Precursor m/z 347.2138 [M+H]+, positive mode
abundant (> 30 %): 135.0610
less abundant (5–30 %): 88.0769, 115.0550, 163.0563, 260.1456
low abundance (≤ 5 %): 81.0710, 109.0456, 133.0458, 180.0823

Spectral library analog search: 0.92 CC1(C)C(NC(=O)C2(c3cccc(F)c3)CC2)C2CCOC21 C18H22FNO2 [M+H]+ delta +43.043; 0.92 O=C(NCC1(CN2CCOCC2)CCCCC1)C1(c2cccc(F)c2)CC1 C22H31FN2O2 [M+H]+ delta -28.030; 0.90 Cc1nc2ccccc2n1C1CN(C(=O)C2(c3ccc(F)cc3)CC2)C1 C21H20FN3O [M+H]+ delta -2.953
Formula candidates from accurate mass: C20H27FN2O2 (+2.5 ppm), C10H28F2N8OS (-2.8 ppm), C20H30N2OS (-3.9 ppm), C14H29F3N2O4 (-4.1 ppm), C17H31FN2O2S (-7.2 ppm); 28 CHNOPSFCl formulas within 10 ppm
MolecularFormula: C20H27FN2O2
Assigned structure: O=C(NCC1(N2CCOCC2)CCCC1)C1(c2ccc(F)cc2)CC1
MS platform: Bruker timsTOF Pro 2
CE: 40 eV
